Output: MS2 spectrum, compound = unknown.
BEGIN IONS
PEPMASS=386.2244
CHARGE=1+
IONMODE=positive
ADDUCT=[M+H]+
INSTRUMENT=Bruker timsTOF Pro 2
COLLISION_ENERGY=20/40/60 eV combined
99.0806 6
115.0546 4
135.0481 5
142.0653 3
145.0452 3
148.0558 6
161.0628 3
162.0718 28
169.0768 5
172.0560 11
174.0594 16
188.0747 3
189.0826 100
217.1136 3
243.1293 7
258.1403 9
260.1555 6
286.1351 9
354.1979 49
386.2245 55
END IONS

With [M+H]+ as the ion type, we get M = 386.2244 - 1.0073 = 385.2171.
Taking C22H28FN3O2 from the 52 candidates at 10 ppm (+1.5 ppm error, RDBE 10).
With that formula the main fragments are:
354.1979 C21H25FN3O+, loss of methanol (CH4O)
286.1351 C16H17FN3O+, loss of C6H12O
189.0826 C11H10FN2+, loss of C11H19NO2
174.0594 C10H7FN2+, loss of C12H22NO2
172.0560 C11H7FN+, loss of C11H22N2O2
Substructures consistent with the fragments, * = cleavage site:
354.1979 *CC1(CC(=O)N2Cc3cnn(-c4ccc(F)cc4)c3CC(C)(C)C2)CC1
286.1351 *C(=O)N1Cc2cnn(-c3ccc(F)cc3)c2CC(C)(C)C1
189.0826 *Cc1cnn(-c2ccc(F)cc2)c1C*
Assigned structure COCC1(CC(=O)N2Cc3cnn(-c4ccc(F)cc4)c3CC(C)(C)C2)CC1; molecular formula C22H28FN3O2.
